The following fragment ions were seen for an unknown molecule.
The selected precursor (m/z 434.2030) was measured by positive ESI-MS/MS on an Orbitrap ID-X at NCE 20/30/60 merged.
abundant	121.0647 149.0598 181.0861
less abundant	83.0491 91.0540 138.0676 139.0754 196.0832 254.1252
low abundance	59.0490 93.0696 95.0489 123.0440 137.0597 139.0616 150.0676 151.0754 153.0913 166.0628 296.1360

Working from [M+H]+: M = 434.2030 - 1.0073 = 433.1957 Da.
Against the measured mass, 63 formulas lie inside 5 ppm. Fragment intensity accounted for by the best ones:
C20H35NO5S2 +0.1 ppm, 100%
C18H29F2N5O3S -0.4 ppm, 100%
C20H27N5O6 -0.9 ppm, 100%
Fragment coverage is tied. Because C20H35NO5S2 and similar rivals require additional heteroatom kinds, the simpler C20H27N5O6 is chosen (-0.9 ppm; RDBE 10).
My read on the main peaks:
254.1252 C10H16N5O3+, loss of C10H12O3
196.0832 C7H10N5O2+, loss of C13H18O4
181.0861 C10H13O3+, loss of C10H15N5O3
149.0598 C9H9O2+, loss of C11H19N5O4
138.0676 C8H10O2+, loss of C12H18N5O4
121.0647 C8H9O+, loss of C12H19N5O5
91.0540 C7H7+, loss of C13H21N5O6; benzyl/tropylium
We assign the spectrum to Sdz mks 492, formula C20H27N5O6, SMILES C(Cn1c(NC(CO)c2ccc(OC)c(OC)c2)nc2c1c(=O)n(C)c(=O)n2C)OC.
